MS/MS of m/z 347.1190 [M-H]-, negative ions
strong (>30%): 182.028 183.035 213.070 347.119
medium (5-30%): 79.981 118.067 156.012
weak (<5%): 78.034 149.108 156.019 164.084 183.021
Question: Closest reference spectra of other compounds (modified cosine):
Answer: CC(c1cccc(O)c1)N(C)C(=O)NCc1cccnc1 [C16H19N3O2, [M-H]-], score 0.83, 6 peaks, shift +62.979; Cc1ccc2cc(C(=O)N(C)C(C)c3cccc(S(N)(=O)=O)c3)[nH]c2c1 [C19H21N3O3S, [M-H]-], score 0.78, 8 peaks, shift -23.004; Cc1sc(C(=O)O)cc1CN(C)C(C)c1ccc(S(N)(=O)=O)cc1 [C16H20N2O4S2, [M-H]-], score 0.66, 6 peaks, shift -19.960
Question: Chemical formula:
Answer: C16H20N4O3S
Question: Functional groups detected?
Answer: sulfonamide, urea, benzene ring, pyridine
Question: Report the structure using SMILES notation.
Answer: CC(c1ccc(S(N)(=O)=O)cc1)N(C)C(=O)NCc1cccnc1
Question: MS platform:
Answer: Bruker timsTOF Pro 2
Question: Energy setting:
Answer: stepped 20/40/60 eV
Question: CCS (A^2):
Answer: 179.5
